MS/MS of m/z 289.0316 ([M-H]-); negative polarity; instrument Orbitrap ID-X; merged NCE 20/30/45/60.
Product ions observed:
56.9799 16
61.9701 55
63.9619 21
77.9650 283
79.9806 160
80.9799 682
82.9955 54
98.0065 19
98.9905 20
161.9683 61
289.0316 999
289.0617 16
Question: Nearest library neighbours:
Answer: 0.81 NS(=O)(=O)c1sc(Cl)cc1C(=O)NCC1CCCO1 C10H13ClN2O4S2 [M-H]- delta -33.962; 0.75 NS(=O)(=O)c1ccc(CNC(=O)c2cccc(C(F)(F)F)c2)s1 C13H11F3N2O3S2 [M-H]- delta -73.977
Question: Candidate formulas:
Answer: C13H10F4OS (+0.1 ppm), C8H16FO6PS (-0.2 ppm), C10H14N2O4S2 (-2.1 ppm), C8H14ClF2N2O3P (-3.4 ppm); 33 CHNOPSFCl formulas within 5 ppm
Question: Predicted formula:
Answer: C10H14N2O4S2
Question: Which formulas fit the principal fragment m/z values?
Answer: 80.9799 C4HS-, 79.9806 H2NO2S-, 77.9650 NO2S-
Question: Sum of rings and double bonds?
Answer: 5
Question: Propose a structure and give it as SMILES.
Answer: CC1(NC(=O)c2csc(S(N)(=O)=O)c2)CCOC1
